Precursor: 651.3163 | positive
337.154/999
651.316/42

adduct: [2M+Na]+
neutral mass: 314.1630
formula: C18H22N2O3
instrument: Bruker timsTOF Pro 2
collision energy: 20 eV
ccs: 246.8
